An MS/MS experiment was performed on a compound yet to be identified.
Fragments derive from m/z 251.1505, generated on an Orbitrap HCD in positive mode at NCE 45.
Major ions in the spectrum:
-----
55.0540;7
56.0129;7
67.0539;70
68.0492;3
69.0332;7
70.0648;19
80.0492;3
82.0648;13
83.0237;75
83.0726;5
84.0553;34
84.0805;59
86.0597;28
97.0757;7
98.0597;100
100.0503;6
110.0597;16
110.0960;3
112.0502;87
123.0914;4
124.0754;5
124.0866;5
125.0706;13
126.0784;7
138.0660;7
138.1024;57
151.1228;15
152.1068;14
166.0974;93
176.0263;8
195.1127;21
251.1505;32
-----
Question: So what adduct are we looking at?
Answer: [M+H]+
Question: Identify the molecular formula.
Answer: C12H18N4O2
Question: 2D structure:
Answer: Cc1nnc(N2CCCC(N3CCCC3=O)C2)o1
